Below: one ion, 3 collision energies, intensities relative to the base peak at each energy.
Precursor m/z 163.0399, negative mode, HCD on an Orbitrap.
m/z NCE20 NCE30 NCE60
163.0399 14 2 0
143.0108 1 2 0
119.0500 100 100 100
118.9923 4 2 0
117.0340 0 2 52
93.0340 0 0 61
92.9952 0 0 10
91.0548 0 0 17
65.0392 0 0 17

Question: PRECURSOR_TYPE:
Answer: [M-H]-
Question: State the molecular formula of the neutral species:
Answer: C9H8O3
Question: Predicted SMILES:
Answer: O=C(O)C1Cc2ccccc2O1
